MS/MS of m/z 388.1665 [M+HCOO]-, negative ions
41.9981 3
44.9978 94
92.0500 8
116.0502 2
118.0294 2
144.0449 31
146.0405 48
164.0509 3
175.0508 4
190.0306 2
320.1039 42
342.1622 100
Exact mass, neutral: 343.1696. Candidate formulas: C12H27F2N5S2 (+2.0 ppm), C13H27ClFN3O4 (+2.6 ppm), C19H22FN3O2 (-3.8 ppm), C10H24F2N7O2P (-4.1 ppm); 22 CHNOPSFCl formulas within 5 ppm. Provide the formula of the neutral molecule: C19H22FN3O2. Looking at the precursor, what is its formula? C20H23FN3O4-. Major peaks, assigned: 342.1622 C19H21FN3O2-, 146.0405 C9H5FN-, 92.0500 C6H6N-. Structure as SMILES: O=C(NCC1CCN1C1CCOCC1)c1cc(F)c2ncccc2c1. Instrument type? Orbitrap ID-X. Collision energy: merged NCE 15/20/60.
